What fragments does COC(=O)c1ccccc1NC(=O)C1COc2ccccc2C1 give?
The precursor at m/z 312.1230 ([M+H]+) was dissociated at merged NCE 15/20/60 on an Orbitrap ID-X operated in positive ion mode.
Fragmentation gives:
105.069 = 67 "C8H9+"; 120.044 = 22 "C7H6NO+"; 133.065 = 31 "C9H9O+"; 152.070 = 15 "C8H10NO2+"; 174.055 = 25 "C10H8NO2+"; 179.070 = 6; 280.097 = 100 "C17H14NO3+"; 312.120 = 10
